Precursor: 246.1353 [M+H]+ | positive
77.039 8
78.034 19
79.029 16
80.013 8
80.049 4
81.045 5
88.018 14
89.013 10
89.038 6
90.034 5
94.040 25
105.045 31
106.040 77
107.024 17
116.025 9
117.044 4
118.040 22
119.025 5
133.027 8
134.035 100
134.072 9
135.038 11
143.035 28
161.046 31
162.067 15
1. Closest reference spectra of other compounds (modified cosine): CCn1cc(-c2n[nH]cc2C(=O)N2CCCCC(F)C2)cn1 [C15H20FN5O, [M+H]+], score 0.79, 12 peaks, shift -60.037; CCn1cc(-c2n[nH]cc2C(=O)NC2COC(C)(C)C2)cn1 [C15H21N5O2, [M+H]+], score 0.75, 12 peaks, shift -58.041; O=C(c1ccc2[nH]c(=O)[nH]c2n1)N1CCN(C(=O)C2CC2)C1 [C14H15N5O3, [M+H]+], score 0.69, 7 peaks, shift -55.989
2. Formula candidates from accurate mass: C12H15N5O (+1.5 ppm), C9H16FN5O2 (-3.2 ppm), C10H20N3O2P (-5.3 ppm), C11H19NO5 (+6.9 ppm); 8 CHNOPSFCl formulas within 10 ppm
3. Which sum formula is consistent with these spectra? C12H15N5O
4. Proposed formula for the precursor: C12H16N5O+
5. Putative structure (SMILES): CCn1cc(-c2n[nH]cc2C(=O)NC2CC2)cn1
6. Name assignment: N-cyclopropyl-1'-ethyl-1H,1'H-[3,4'-bipyrazole]-4-carboxamide
7. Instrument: Bruker timsTOF Pro 2
8. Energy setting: 60 eV
9. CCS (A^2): 159.5
